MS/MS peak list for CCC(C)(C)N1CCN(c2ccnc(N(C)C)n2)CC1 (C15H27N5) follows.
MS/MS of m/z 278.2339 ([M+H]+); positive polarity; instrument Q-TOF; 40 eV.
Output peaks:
big peaks at m/z 208.156, 165.114.
mid-size peaks at m/z 278.234, 206.140, 191.129, 179.130, 152.106, 151.098, 139.098, 138.103, 124.087, 123.079, 122.072.
small peaks at m/z 137.095, 97.076, 70.065.
Ion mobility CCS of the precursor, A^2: 173.3
